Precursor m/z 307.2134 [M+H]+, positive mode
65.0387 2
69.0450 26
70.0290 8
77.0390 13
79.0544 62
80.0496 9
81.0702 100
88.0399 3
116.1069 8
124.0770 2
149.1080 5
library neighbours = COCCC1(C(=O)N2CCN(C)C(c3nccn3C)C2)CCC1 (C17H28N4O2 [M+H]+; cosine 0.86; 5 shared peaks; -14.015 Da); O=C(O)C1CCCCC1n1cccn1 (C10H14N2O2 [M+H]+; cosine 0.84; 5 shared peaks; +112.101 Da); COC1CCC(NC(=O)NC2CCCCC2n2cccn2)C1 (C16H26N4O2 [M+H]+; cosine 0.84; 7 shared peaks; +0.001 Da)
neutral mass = 306.2056
formula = C16H26N4O2
fragments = 149.1080 C9H13N2+, 116.1069 C6H14NO+, 81.0702 C6H9+, 80.0496 C5H6N+, 79.0544 C6H7+, 77.0390 C6H5+, 70.0290 C3H4NO+, 69.0450 C3H5N2+
smiles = CCC1COCCN1C(=O)NC1CCCCC1n1cccn1
instrument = Bruker timsTOF Pro 2
collision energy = 60 eV
ccs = 171.1
